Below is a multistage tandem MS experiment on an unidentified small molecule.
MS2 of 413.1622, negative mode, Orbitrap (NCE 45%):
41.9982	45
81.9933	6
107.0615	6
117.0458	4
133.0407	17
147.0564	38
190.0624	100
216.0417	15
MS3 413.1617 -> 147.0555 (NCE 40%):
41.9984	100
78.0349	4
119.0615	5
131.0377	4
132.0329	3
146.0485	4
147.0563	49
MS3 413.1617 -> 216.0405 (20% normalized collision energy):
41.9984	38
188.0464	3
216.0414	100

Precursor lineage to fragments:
C24H21N4O3- -(C16H14N2O2)-> C8H7N2O-
C24H21N4O3- -(C14H15N)-> C10H6N3O3-
Adduct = [M-H]-
Formula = C24H22N4O3
Smiles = Cc1ccc(-c2cccc(CNC(=O)Nc3cccc(N4C(=O)CNC4=O)c3)c2)cc1
Name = 1-[3-(2,5-dioxoimidazolidin-1-yl)phenyl]-3-({4'-methyl-[1,1'-biphenyl]-3-yl}methyl)urea
